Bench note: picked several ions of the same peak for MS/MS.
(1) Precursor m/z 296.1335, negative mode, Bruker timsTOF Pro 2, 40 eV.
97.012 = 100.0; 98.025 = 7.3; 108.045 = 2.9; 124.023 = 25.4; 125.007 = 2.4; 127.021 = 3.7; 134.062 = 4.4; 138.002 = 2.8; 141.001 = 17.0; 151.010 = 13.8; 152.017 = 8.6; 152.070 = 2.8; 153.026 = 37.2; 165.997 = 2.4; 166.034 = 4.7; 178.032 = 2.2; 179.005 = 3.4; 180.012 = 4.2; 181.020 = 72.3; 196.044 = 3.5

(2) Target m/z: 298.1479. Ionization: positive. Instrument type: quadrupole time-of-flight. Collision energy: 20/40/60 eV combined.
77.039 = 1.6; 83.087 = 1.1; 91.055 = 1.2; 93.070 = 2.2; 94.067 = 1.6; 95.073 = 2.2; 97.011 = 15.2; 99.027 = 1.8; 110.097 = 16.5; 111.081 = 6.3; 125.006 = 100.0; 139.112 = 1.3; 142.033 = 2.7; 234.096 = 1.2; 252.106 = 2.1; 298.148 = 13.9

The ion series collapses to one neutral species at 297.1408 from 296.1335 as [M-H]-; 297.1406 from 298.1479 as [M+H]+.
Question: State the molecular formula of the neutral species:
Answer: C15H23NO3S
Question: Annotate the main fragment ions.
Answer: from the [M+H]+ precursor, 125.006 C6H5OS+, 111.081 C7H11O+, 110.097 C7H12N+, 97.011 C5H5S+
Question: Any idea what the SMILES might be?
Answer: CCOC1CC(CO)(NC(=O)c2cscc2C)C1(C)C
